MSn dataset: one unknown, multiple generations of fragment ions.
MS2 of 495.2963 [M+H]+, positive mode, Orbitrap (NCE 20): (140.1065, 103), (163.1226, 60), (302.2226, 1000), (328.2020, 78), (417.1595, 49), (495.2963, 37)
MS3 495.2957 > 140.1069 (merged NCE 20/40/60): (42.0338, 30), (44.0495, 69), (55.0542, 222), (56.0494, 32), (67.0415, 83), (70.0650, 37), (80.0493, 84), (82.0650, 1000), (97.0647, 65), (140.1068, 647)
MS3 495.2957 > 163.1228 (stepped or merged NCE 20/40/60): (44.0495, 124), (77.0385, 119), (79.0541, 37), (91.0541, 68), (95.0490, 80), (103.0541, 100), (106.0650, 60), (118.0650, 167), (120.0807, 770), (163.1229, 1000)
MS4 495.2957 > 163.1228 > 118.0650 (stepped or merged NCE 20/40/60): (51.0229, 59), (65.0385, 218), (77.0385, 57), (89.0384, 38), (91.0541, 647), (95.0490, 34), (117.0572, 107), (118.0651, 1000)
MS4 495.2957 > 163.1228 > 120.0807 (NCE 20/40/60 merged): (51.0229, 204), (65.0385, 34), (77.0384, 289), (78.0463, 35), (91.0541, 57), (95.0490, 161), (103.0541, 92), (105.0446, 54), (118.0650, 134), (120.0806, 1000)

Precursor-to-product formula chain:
C28H39N4O4+ -(C20H25N3O3)-> C8H14NO+
C28H39N4O4+ -(C18H24N2O4)-> C10H15N2+ -(C2H7N)-> C8H8N+
C28H39N4O4+ -(C18H24N2O4)-> C10H15N2+ -(C2H5N)-> C8H10N+
1. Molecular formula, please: C28H38N4O4
2. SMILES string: CCOC(=O)c1c(C)[nH]c(C(=O)N2CCC(C(C)C(=O)N3CCN(c4ccccc4)CC3)CC2)c1C
